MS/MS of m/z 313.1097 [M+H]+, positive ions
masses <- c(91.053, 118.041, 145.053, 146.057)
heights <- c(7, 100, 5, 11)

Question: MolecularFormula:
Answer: C16H13FN4O2
Question: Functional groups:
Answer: amide, benzene ring, pyridine, imidazole, aryl fluoride
Question: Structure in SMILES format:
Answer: O=C(c1ccc2nc[nH]c2n1)N1CCOc2cccc(F)c2C1
Question: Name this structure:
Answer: 6-fluoro-4-{3H-imidazo[4,5-b]pyridine-5-carbonyl}-2,3,4,5-tetrahydro-1,4-benzoxazepine
Question: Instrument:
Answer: Bruker timsTOF Pro 2
Question: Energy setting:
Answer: 60 eV
Question: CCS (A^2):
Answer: 167.9
